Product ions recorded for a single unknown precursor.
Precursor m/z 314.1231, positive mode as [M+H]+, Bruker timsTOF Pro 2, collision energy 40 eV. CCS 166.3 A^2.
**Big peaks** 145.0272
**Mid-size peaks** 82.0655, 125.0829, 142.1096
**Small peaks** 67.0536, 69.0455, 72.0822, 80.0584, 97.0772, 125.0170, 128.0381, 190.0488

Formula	C13H14F3N5O
Smiles	CCCC(NC(=O)Cc1cc(F)c(F)cc1F)c1nnn[nH]1
